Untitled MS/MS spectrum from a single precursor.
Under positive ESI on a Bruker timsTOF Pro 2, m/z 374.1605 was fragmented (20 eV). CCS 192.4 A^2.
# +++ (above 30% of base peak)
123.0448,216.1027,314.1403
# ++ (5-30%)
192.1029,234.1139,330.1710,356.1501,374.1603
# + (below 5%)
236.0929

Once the [M+H]+ adduct is accounted for, M = 374.1605 - 1.0073 = 373.1532 Da.
Neutral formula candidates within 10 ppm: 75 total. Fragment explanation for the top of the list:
C13H23N7O4S 0.0 ppm, 100%
C20H23NO6 +1.8 ppm, 100%
C18H25F2NO3S +2.4 ppm, 100%
C14H24N5O5P +4.6 ppm, 100%
Both C20H23NO6 and C13H23N7O4S account for the product ions equally. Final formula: C20H23NO6 (+1.8 ppm, RDBE 10).
Fragment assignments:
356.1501 C20H22NO5+, loss of water (H2O)
330.1710 C19H24NO4+, loss of carbon dioxide (CO2)
314.1403 C18H20NO4+, loss of acetic acid (C2H4O2)
234.1139 C13H16NO3+, loss of C7H8O3
216.1027 C13H14NO2+, loss of C7H10O4
192.1029 C11H14NO2+, loss of C9H10O4
123.0448 C7H7O2+, loss of C13H17NO4
For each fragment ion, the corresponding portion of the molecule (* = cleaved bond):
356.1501 *C(=O)CC1c2cc(OC)c(OC)cc2CCN1C(=O)c1cc(C)oc1C
330.1710 *CC1c2cc(OC)c(OC)cc2CCN1C(=O)c1cc(C)oc1C
314.1403 *C1c2cc(OC)c(OC)cc2CCN1C(=O)c1cc(C)oc1C
192.1029 *C1c2cc(OC)c(OC)cc2CCN1*
This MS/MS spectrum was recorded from c1c(C)oc(C)c1C(=O)N1CCc2cc(OC)c(OC)cc2C1CC(=O)O, which has the formula C20H23NO6.
